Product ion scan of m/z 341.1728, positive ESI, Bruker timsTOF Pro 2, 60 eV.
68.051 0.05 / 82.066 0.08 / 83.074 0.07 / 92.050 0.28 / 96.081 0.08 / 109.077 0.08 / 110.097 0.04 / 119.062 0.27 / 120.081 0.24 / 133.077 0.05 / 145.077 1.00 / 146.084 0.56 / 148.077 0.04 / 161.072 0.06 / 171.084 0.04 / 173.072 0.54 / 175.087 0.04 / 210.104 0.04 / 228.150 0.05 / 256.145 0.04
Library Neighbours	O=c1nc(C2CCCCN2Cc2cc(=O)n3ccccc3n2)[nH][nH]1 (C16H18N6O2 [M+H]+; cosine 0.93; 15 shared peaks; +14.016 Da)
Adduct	[M+H]+
Neutral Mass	340.1648
Candidate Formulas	C15H33O2PS2 (-1.3 ppm), C17H20N6O2 (+2.2 ppm), C13H25FN2O7 (+2.8 ppm), C13H28N2O6S (-3.8 ppm), C14H21F5N4 (-9.2 ppm); 49 CHNOPSFCl formulas within 10 ppm
Formula	C17H20N6O2
Fragments	173.072 C10H9N2O+, 146.084 C9H10N2+, 145.077 C9H9N2+
Smiles	Cc1ccc2nc(CN3CCCCC3c3nc(=O)[nH][nH]3)cc(=O)n2c1
Name	5-[1-({7-methyl-4-oxo-4H-pyrido[1,2-a]pyrimidin-2-yl}methyl)piperidin-2-yl]-2,3-dihydro-1H-1,2,4-triazol-3-one
